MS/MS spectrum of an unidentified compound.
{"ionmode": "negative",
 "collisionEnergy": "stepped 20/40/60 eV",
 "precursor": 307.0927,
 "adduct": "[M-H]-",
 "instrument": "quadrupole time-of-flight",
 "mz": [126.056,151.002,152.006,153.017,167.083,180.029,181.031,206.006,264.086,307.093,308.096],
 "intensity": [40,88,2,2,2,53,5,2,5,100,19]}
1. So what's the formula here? C15H17FN2O2S
2. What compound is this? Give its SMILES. O=C(NCc1cc2cc(F)ccc2s1)NCC1(CO)CC1
